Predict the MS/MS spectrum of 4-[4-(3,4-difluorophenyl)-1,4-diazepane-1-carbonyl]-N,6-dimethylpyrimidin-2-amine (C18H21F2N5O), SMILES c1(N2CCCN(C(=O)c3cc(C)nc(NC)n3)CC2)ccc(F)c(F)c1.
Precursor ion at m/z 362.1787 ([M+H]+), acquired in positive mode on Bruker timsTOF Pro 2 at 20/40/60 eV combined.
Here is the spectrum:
81.046 5
95.061 14
122.072 22
124.088 18
142.047 2 C7H6F2N+
179.094 6 C8H11N4O+
193.109 3 C9H13N4O+
207.125 7 C10H15N4O+
210.097 2 C11H12F2N2+
362.180 100 C18H22F2N5O+
